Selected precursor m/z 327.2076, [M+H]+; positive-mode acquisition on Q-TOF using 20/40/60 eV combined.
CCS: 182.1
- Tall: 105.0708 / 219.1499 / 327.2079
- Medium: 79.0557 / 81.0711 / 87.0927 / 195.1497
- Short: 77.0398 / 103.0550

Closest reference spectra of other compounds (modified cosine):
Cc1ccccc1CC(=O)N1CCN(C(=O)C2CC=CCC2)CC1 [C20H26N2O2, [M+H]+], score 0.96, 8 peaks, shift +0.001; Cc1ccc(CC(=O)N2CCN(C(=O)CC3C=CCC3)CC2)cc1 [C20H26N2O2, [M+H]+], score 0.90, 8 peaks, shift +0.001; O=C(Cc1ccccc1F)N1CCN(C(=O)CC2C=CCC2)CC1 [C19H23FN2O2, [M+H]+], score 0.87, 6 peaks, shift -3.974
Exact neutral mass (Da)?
326.1994
Candidate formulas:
C15H29F3N2S (-0.1 ppm), C14H32Cl2N4 (-0.2 ppm), C20H26N2O2 (+2.7 ppm), C13H31FN4S2 (+8.9 ppm); 27 CHNOPSFCl formulas within 10 ppm
Formula:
C20H26N2O2
Interpreted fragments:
219.1499 C13H19N2O+, 195.1497 C11H19N2O+, 105.0708 C8H9+, 87.0927 C4H11N2+, 81.0711 C6H9+, 79.0557 C6H7+, 77.0398 C6H5+
Anything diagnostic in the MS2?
77.0398 = phenyl
How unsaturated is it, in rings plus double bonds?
9
Enter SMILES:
Cc1ccc(CC(=O)N2CCN(C(=O)C3CC=CCC3)CC2)cc1
